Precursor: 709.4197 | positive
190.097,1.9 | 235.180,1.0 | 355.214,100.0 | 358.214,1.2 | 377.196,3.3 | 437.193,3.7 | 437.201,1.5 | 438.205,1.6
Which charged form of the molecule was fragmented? [2M+H]+. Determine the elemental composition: C20H26N4O2. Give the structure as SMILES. N#Cc1ccc(OC2CCN(C(=O)NC3CCC4CCCC4C3)C2)nc1. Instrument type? Bruker timsTOF Pro 2. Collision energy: 20 eV. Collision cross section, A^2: 269.3.
